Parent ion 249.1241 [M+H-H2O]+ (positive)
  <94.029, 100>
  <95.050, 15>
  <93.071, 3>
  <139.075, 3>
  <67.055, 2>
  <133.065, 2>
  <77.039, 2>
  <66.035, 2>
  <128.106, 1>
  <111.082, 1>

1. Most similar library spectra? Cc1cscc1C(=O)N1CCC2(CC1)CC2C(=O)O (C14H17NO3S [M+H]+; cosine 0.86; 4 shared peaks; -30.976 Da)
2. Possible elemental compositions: C14H14N6 (-2.3 ppm), C13H18N2O4 (+2.7 ppm), C12H23ClO4 (-4.1 ppm); 17 CHNOPSFCl formulas within 10 ppm
3. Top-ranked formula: C13H18N2O4
4. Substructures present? carboxylic acid, amide
5. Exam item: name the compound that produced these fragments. 2-(oxan-4-yl)-3-[(1H-pyrrol-2-yl)formamido]propanoic acid
6. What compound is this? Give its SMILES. O=C(NCC(C(=O)O)C1CCOCC1)c1ccc[nH]1
7. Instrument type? Bruker timsTOF Pro 2
8. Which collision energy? 40 eV
9. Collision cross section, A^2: 161.2
